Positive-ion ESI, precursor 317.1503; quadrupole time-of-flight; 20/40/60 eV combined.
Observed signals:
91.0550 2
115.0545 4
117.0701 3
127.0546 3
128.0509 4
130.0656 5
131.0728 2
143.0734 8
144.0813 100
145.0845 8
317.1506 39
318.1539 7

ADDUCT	[M+H]+
NEUTRAL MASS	316.1423
PRECURSOR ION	C17H21N2O4+
FRAGMENTS	144.0813 C10H10N+, 143.0734 C10H9N+, 130.0656 C9H8N+, 128.0509 C9H6N+, 115.0545 C9H7+
FORMULA	C17H20N2O4
RDBE	9
GROUPS	carboxylic acid; amide; alcohol; benzene ring; indole; piperidine
SMILES	Cc1cc2ccccc2n1CC(=O)N1CCC(O)(C(=O)O)CC1
NAME	4-hydroxy-1-[2-(2-methyl-1H-indol-1-yl)acetyl]piperidine-4-carboxylic acid
